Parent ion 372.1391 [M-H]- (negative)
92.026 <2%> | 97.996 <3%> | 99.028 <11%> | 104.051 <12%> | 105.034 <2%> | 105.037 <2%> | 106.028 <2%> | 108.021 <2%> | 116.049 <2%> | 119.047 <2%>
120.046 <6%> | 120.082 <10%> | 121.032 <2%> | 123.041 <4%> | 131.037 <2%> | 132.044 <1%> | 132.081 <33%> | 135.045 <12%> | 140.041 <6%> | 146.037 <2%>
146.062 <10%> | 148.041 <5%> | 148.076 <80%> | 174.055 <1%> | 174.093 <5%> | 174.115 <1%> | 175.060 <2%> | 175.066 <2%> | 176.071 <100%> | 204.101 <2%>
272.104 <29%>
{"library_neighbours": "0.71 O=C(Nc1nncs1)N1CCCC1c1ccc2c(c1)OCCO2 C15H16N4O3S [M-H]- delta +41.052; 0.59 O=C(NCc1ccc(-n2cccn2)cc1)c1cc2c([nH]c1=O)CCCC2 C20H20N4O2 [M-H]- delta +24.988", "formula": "C19H23N3O3S", "smiles": "CCCc1csc(NC(=O)N2CCCC2c2ccc3c(c2)OCCO3)n1", "instrument": "Bruker timsTOF Pro 2", "collision_energy": "60 eV", "ccs": "202.1"}
